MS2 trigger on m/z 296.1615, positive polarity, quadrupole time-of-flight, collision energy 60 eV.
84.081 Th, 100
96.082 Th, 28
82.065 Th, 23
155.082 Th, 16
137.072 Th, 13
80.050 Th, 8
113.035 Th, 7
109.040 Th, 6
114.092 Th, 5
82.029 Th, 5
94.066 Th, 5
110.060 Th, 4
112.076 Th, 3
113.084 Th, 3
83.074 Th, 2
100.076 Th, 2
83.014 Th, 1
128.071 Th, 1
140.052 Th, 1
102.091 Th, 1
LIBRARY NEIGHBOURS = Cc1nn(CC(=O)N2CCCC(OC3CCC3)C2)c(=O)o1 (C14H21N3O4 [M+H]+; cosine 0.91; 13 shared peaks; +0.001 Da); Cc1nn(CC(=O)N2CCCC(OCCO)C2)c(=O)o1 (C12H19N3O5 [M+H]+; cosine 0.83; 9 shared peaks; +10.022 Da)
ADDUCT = [M+H]+
NEUTRAL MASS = 295.1532
CANDIDATE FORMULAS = C15H17N7 (-1.1 ppm), C14H21N3O4 (+3.4 ppm), C15H22FN3S (+8.1 ppm), C9H19F2N7O2 (-8.8 ppm); 20 CHNOPSFCl formulas within 10 ppm
FORMULA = C14H21N3O4
FRAGMENTS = 114.092 C6H12NO+, 113.035 C4H5N2O2+, 96.082 C6H10N+, 94.066 C6H8N+, 84.081 C5H10N+, 82.065 C5H8N+, 82.029 C4H4NO+, 80.050 C5H6N+
DIAGNOSTIC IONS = 84.081 = tetrahydropyridinium (piperidine type)
SMILES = Cc1nn(CC(=O)N2CCCC(OCC3CC3)C2)c(=O)o1
NAME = 3-{2-[3-(cyclopropylmethoxy)piperidin-1-yl]-2-oxoethyl}-5-methyl-2,3-dihydro-1,3,4-oxadiazol-2-one
